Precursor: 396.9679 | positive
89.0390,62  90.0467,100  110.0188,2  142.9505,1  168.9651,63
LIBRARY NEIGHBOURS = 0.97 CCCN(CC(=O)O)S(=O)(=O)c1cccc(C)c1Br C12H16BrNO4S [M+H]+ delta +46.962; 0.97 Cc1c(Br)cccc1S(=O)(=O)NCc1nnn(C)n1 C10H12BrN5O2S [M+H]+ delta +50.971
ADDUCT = [M+H]+
NEUTRAL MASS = 395.9591
FORMULA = C12H11BrF2N2O4S
NAME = 5-bromo-N-[3-(difluoromethoxy)-5-methyl-1,2-oxazol-4-yl]-2-methylbenzene-1-sulfonamide
SMILES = Cc1ccc(Br)cc1S(=O)(=O)Nc1c(OC(F)F)noc1C
INSTRUMENT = Bruker timsTOF Pro 2
COLLISION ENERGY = 60 eV
CCS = 171.1
